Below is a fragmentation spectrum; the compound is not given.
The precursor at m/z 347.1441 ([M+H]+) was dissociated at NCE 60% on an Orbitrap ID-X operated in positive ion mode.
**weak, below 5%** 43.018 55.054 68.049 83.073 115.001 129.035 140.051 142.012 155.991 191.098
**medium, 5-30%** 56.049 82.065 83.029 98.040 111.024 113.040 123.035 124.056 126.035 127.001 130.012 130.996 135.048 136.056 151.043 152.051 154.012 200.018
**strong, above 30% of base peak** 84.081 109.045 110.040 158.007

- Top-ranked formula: C15H23FN2O4S
- Which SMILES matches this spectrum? CCOC1CCCN(S(=O)(=O)c2cc(F)ccc2NCCO)C1
